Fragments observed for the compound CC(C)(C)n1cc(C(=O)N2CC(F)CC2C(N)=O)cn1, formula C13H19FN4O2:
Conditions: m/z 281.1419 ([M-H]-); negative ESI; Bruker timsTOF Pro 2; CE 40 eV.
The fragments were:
123.092 | 100% "C7H11N2-"; 107.061 | 27% "C6H7N2-"; 166.099 | 11%; 67.030 | 8% "C3H3N2-"; 157.040 | 7%; 137.035 | 7% "C6H5N2O2-"; 94.029 | 5% "C5H4NO-"; 133.040 | 5% "C7H5N2O-"; 191.119 | 4% "C11H15N2O-"; 148.086 | 3% "C8H10N3-"; 144.057 | 3% "C8H6N3-"; 120.032 | 2% "C6H4N2O-"
